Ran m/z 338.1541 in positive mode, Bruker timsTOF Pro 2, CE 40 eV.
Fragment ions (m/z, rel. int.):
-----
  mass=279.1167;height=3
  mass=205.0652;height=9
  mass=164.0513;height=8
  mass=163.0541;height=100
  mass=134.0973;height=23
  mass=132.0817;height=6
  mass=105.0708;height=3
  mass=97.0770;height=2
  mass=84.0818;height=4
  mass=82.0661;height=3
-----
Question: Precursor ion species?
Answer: [M+H]+
Question: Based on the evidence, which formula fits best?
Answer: C16H23N3O3S
Question: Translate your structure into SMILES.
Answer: O=S(=O)(N1CCc2ccccc2C1)N1CCCC(NC(C)=O)C1
